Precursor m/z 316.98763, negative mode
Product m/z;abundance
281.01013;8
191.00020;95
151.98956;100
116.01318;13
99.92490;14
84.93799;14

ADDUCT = [M-H]-
CANDIDATE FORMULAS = C12H12FO3PS2 (-0.1 ppm), C8H5Cl2FN8O (+0.5 ppm), C16H11ClOS2 (+2.9 ppm), C9H10F3O5PS (+3.3 ppm), C15H8Cl2N2O2 (-4.3 ppm); 52 CHNOPSFCl formulas within 5 ppm
FORMULA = C15H8Cl2N2O2
FRAGMENTS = 281.01013 C15H6ClN2O2-; 151.98956 C7H3ClNO-; 116.01318 C7H2NO-
NEUTRAL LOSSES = ClH (hydrogen chloride) to 281.01013
SMILES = c1(Cc2nc3cc(Cl)ccc3o2)nc2cc(Cl)ccc2o1
NAME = 5-chloro-2-[(5-chloro-1,3-benzoxazol-2-yl)methyl]-1,3-benzoxazole
INSTRUMENT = Orbitrap ID-X
COLLISION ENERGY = NCE 60
